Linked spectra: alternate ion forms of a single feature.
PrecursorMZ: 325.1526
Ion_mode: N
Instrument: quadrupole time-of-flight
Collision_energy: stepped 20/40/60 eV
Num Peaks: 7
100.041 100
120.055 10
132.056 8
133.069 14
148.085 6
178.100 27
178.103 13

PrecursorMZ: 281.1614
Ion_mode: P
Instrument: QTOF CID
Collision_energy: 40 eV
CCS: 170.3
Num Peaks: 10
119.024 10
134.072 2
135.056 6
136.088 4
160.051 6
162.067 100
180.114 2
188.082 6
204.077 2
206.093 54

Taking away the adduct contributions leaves 280.1544 from 325.1526 as [M+HCOO]-, 280.1541 from 281.1614 as [M+H]+.
{"formula": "C13H20N4O3", "fragments": "from the [M+H]+ precursor, 206.093 C10H12N3O2+, 188.082 C10H10N3O+, 162.067 C8H8N3O+, 135.056 C7H7N2O+, 119.024 C6H3N2O+", "smiles": "CC(O)CNC(=O)Nc1ccc(N2CCOCC2)nc1"}
